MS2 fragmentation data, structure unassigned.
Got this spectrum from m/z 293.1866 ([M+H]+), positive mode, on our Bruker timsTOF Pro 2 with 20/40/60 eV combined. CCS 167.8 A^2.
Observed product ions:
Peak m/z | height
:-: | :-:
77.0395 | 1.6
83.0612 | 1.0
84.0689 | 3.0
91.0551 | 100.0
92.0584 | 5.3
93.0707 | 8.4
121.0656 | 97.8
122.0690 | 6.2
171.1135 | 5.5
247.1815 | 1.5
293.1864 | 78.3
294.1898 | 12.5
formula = C16H24N2O3
groups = carboxylic acid, methoxy, tertiary amine, benzene ring, piperazine
smiles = C1CN(Cc2ccccc2OC)CCN1C(CC)C(=O)O
